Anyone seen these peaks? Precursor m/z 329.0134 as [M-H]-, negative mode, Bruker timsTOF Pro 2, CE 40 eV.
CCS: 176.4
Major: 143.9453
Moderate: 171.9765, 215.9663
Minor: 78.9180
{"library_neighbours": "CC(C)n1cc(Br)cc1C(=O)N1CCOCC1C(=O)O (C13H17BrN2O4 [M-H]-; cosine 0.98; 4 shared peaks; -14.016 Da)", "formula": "C12H15BrN2O4", "fragments": "171.9765 C6H7BrN-, 143.9453 C4H3BrN-, 78.9180 Br-", "name": "4-(4-bromo-1-ethyl-1H-pyrrole-2-carbonyl)morpholine-3-carboxylic acid", "smiles": "CCn1cc(Br)cc1C(=O)N1CCOCC1C(=O)O"}
